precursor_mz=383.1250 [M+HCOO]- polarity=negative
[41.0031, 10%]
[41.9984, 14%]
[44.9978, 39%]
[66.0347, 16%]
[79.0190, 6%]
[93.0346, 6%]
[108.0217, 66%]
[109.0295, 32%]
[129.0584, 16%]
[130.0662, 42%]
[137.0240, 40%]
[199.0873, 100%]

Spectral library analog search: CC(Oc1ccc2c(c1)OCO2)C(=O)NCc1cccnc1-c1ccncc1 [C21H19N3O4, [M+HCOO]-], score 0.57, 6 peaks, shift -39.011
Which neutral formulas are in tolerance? C19H18N2O4 (+0.4 ppm), C14H21F3N2O2S (-2.3 ppm), C22H17F3 (-4.3 ppm), C9H19FN8O3S (-5.0 ppm); 38 CHNOPSFCl formulas within 5 ppm
Composition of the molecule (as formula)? C19H18N2O4
Product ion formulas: 199.0873 C12H11N2O-; 130.0662 C9H8N-; 108.0217 C6H4O2-
What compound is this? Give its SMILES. Cc1ccccc1NC(=O)NCC#CCOc1ccc2c(c1)OCO2
MS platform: Orbitrap ID-X, MSn scans merged into one pseudo-MS2
Energy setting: NCE 15/20/40/60 merged
